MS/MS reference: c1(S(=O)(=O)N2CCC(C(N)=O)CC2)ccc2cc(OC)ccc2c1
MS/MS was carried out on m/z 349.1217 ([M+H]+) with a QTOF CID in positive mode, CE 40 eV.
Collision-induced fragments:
LOW ABUNDANCE: [82.065 [C5H8N+], 145.065 [C10H9O+]]
LESS ABUNDANT: [142.042 [C10H6O+], 173.060, 221.027 [C11H9O3S+]]
ABUNDANT: [157.066 [C11H9O+]]
CCS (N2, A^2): 179.5
